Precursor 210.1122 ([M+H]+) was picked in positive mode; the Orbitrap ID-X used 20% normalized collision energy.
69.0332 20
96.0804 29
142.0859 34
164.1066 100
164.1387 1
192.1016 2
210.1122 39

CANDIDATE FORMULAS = C9H17F2NS (-0.3 ppm), C11H15NO3 (-1.3 ppm), C6H16ClN5O (+2.8 ppm), C5H16N5O2P (+3.6 ppm)
FORMULA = C11H15NO3
NEUTRAL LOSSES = CH2O2 (formic acid (or H2O + CO)) to 164.1066
SMILES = O=C(O)C1C2CCC(C2)N1C(=O)C1CC1
